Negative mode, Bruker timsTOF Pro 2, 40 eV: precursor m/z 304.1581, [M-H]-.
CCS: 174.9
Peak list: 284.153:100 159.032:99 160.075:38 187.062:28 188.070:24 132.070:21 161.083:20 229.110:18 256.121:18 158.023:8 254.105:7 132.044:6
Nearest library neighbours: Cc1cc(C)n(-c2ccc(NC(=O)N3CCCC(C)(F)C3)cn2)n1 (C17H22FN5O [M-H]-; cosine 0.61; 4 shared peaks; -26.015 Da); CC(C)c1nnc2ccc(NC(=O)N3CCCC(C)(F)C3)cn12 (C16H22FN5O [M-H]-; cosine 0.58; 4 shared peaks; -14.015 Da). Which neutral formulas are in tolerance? C15H20FN5O (+0.6 ppm), C17H24ClN3 (-1.6 ppm), C15H28FNS2 (+2.2 ppm), C10H20F5N5 (+4.9 ppm), C10H23N7O2S (+6.5 ppm); 17 CHNOPSFCl formulas within 10 ppm. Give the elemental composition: C15H20FN5O. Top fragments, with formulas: 284.153 C15H18N5O-; 256.121 C13H14N5O-; 229.110 C12H13N4O-; 188.070 C9H8N4O-; 187.062 C9H7N4O-; 161.083 C8H9N4-; 159.032 C7H3N4O-; 158.023 C7H2N4O-. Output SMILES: c1[nH]nc(-c2cnn(CC)c2)c1C(=O)N1CCCCC(F)C1. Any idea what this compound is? 1'-ethyl-4-(3-fluoroazepane-1-carbonyl)-1H,1'H-3,4'-bipyrazole.
